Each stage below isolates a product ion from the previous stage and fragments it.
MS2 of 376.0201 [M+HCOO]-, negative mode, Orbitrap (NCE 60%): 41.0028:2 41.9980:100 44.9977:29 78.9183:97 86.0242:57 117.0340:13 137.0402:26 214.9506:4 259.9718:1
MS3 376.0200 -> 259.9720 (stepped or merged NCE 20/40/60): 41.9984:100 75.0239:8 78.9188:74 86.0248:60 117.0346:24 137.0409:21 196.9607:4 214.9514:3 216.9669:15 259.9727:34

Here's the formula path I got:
C14H16BrFNO5- -(C2H9FO4)-> C12H7BrNO-
Formula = C13H15BrFNO3
Smiles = CC(O)(C(=O)NC1CC(O)C1)c1ccc(F)c(Br)c1
